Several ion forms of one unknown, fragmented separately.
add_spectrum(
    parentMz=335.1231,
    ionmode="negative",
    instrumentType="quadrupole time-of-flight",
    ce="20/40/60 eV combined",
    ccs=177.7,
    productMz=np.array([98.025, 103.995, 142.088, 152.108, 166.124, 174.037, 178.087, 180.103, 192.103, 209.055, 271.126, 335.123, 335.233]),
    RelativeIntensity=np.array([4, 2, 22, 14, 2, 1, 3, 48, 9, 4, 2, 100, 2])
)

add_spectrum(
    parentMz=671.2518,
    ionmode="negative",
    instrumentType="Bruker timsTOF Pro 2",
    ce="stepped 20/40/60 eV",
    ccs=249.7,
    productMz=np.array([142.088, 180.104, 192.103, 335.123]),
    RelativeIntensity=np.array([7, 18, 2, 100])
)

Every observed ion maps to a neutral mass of 336.1304 from 335.1231 as [M-H]-; 336.1295 from 671.2518 as [2M-H]-.
Question: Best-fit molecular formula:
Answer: C14H19F3N2O4
Question: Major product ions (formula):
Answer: from the [M-H]- precursor, 209.055 C7H8F3N2O2-, 192.103 C11H14NO2-, 180.103 C10H14NO2-, 152.108 C9H14NO-, 142.088 C7H12NO2-
Question: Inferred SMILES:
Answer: O=C(NC1(C(=O)O)CCCCC1)C1CC(=O)N(CC(F)(F)F)C1
Question: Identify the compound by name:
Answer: 1-[5-oxo-1-(2,2,2-trifluoroethyl)pyrrolidine-3-amido]cyclohexane-1-carboxylic acid
